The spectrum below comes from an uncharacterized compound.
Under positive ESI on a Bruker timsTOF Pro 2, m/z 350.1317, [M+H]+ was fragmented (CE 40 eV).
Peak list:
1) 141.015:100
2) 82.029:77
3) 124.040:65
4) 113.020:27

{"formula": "C17H17F2N3O3", "smiles": "Cc1noc(C)c1C(=O)N1CCN(C(=O)c2ccc(F)c(F)c2)CC1"}
